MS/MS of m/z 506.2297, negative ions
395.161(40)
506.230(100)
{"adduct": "[M-H]-", "neutral_mass": "507.2383", "formula": "C29H29N7O2", "fragments": "395.161 C23H19N6O-", "class": "Anilides", "groups": "amide, tertiary amine, aniline nitrogen, benzene ring, pyridine, pyrimidine", "smiles": "Cc1cc(NC(=O)c2cccc(NC(=O)C=CCN(C)C)c2)ccc1Nc1nccc(-c2cccnc2)n1", "name": "JNK-IN-8", "instrument": "Orbitrap ID-X", "collision_energy": "NCE 20"}
